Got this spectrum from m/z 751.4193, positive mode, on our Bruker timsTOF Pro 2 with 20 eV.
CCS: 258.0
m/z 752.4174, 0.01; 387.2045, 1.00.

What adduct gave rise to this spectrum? [2M+Na]+. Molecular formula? C23H28N2O2.
